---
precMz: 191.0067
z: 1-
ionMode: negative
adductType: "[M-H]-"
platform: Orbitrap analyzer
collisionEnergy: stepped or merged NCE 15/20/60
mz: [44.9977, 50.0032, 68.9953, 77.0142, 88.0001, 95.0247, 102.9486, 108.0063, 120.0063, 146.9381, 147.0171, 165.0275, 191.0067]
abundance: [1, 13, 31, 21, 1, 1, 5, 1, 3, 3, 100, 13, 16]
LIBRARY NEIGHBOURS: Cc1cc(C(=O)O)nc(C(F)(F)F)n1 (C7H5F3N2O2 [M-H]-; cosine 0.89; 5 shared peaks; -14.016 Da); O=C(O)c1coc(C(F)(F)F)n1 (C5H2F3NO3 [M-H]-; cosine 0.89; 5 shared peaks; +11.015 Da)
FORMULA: C6H3F3N2O2
NEUTRAL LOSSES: CO2 (carbon dioxide) to 147.0171
SMILES: O=C(O)c1nccc(C(F)(F)F)n1
